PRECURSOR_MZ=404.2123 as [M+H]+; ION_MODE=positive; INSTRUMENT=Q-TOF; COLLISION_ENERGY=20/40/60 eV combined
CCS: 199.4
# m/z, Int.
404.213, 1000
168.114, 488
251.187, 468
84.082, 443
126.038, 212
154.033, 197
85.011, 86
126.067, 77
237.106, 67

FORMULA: C20H29N5O2S
SMILES: Cc1nc(CC(=O)N2CCCC(n3ncc(N(C)C(C)C)cc3=O)C2)c(C)s1
